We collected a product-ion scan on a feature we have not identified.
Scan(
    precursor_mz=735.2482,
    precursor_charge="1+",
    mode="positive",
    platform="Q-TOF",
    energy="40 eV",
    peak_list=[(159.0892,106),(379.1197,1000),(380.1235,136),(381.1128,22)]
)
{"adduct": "[2M+Na]+", "formula": "C20H21ClN2O2", "smiles": "CCN(Cc1ccccn1)C(=O)C1CC12CCOc1ccc(Cl)cc12"}
